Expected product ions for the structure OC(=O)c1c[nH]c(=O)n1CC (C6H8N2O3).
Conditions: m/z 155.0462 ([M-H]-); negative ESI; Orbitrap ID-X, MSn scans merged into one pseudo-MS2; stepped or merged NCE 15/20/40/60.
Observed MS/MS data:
(40.019) 3; (41.998) 15 CNO-; (68.050) 3; (82.017) 14 C3H2N2O-; (83.025) 100 C3H3N2O-; (83.061) 4 C4H7N2-; (111.056) 91 C5H7N2O-; (155.045) 9 C6H7N2O3-
